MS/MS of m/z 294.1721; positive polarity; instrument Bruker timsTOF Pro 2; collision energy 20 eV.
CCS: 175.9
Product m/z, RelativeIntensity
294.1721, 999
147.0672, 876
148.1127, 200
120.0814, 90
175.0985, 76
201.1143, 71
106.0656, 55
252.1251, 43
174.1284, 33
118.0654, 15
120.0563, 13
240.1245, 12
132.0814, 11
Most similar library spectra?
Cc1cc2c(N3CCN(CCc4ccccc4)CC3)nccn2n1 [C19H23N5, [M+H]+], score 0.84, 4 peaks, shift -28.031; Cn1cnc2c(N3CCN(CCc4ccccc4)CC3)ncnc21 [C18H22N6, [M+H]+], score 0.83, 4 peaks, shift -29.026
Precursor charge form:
[M+H]+
Candidate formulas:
C17H19N5 (+2.7 ppm), C9H23N7O2S (+4.9 ppm), C12H25FN3O2P (-6.9 ppm), C16H23NO4 (+7.2 ppm), C15H29Cl2N (-9.8 ppm); 15 CHNOPSFCl formulas within 10 ppm
Which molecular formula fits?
C17H19N5
Identify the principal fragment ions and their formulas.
148.1127 C10H14N+; 147.0672 C7H7N4+; 120.0814 C8H10N+
Equivalents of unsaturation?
11
Top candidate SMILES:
CCC1CN(c2ccccc2)CCN1c1cnc(C#N)cn1
